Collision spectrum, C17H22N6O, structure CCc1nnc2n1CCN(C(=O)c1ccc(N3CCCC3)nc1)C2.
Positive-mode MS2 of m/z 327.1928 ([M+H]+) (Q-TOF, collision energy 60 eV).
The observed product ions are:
m/z                 Relative intensity  label
-----------------------------------------------------------
70.066              8                   C4H8N+
77.039              3
78.035              8                   C5H4N+
80.050              3                   C5H6N+
91.055              3
92.050              3
103.055             2
105.045             4                   C6H5N2+
118.066             4                   C8H8N+
119.061             4                   C7H7N2+
120.081             40
124.087             2                   C6H10N3+
130.066             7                   C9H8N+
132.068             8                   C8H8N2+
133.040             2                   C7H5N2O+
147.092             6                   C9H11N2+
151.098             2                   C7H11N4+
175.087             100                 C10H11N2O+
